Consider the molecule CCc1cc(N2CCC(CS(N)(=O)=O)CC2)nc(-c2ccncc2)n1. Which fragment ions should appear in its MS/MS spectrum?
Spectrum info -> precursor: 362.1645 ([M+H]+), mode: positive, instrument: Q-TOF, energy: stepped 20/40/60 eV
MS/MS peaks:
105.045:8[C6H5N2+] 185.095:7 212.117:4 213.114:40[C12H13N4+] 227.130:9[C13H15N4+] 228.136:5 239.130:8[C14H15N4+] 240.135:4 253.145:12[C15H17N4+] 267.160:5[C16H19N4+] 281.176:17[C17H21N4+] 362.165:100[C17H24N5O2S+]
Ion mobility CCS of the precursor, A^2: 198.2
